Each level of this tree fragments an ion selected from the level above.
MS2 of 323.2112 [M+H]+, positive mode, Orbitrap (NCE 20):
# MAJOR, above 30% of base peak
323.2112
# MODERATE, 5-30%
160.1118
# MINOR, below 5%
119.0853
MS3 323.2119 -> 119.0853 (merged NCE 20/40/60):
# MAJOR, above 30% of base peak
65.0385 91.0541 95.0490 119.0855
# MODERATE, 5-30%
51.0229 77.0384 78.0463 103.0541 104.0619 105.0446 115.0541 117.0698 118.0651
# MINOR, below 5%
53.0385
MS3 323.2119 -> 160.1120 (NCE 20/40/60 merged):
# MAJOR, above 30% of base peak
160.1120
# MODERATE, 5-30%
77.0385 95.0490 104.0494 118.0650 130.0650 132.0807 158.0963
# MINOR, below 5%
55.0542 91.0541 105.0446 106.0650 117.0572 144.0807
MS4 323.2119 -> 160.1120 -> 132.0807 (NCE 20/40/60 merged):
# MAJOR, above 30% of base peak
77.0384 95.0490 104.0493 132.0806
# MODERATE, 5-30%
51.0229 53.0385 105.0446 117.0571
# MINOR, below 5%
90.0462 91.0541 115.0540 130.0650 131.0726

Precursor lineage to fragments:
C21H27N2O+ -(C12H16N2O)-> C9H11+
C21H27N2O+ -(C10H13NO)-> C11H14N+ -(C2H4)-> C9H10N+
MolecularFormula:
C21H26N2O
Molecular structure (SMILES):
Cc1ccccc1CCC(=O)NCC1CCCN1c1ccccc1
